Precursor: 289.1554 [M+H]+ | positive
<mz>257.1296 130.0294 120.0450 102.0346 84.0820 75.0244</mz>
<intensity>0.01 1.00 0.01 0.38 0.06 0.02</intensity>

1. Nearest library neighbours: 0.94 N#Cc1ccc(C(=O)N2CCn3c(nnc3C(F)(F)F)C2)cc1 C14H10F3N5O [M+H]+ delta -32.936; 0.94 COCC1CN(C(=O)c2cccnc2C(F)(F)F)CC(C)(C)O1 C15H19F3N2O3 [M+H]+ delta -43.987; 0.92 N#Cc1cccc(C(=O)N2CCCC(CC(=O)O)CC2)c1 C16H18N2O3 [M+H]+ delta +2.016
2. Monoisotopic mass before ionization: 288.1474
3. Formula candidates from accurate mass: C16H20N2O3 (+2.5 ppm), C10H21N6O2P (+6.1 ppm), C13H24N2O3S (-9.2 ppm); 20 CHNOPSFCl formulas within 10 ppm
4. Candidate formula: C16H20N2O3
5. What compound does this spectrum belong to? 4-[6-(methoxymethyl)-2,2-dimethylmorpholine-4-carbonyl]benzonitrile
6. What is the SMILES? c1cc(C#N)ccc1C(=O)N1CC(COC)OC(C)(C)C1
7. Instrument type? Bruker timsTOF Pro 2
8. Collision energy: 40 eV
9. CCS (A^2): 169.8
